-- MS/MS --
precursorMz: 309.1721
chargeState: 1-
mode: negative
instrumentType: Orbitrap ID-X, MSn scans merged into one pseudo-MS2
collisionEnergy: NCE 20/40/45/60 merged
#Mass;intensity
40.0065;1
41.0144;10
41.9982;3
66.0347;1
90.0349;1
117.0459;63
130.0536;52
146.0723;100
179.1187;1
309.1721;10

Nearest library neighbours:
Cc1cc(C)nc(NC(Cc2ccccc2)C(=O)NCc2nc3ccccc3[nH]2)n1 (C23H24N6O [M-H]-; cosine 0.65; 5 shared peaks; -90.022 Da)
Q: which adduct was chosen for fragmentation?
[M-H]-
Uncharged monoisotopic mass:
310.1794
From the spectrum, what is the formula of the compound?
C18H22N4O
Annotated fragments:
146.0723 C8H8N3-; 130.0536 C8H6N2-; 117.0459 C7H5N2-
Diagnostic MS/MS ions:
41.9982 = cyanate
Which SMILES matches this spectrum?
CC(C)CC(C(=O)NCc1nc2ccccc2[nH]1)n1cccc1
